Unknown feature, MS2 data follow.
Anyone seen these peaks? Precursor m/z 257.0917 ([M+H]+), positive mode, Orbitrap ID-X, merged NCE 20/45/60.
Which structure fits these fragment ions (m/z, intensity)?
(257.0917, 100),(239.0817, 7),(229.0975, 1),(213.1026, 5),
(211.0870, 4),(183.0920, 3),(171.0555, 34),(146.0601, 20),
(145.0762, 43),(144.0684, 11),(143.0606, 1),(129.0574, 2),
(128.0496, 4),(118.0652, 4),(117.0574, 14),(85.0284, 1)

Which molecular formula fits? C14H12N2O3. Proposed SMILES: O=C(O)C1CC1C(=O)Nc1ccc2ncccc2c1.
